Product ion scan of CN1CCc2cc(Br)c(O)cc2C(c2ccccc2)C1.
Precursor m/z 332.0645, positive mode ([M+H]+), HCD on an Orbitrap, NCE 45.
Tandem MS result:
major [>30%]	222.1045 [C16H14O+] 91.0541 [C7H7+] 44.0494 [C2H6N+]
moderate [5-30%]	332.0656 [C17H19BrNO+] 240.0023 [C10H11BrNO+] 207.0809 [C15H11O+] 198.9757 [C8H8BrO+] 184.9600 [C7H6BrO+] 144.0570 [C10H8O+] 131.0491 [C9H7O+] 120.0569 [C8H8O+] 105.0698 [C8H9+] 58.0650 [C3H8N+]
minor [<5%]	222.9759 [C10H8BrO+] 221.0967 [C16H13O+] 210.1046 [C15H14O+] 209.0968 [C15H13O+] 162.0914 [C10H12NO+] 134.0964 [C9H12N+] 129.0698 [C10H9+]
